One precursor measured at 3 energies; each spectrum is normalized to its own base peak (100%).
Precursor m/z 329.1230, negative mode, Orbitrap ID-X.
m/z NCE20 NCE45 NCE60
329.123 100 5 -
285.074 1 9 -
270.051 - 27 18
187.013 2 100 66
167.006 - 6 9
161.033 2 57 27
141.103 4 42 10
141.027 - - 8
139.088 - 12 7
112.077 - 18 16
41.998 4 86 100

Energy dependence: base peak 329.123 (C14H16F3N4O2-) at low CE -> 41.998 (CNO-) at high CE.
adduct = [M-H]-
formula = C14H17F3N4O2
smiles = CC(C)C1C(=O)NCCN1C(=O)Nc1ccc(C(F)(F)F)nc1
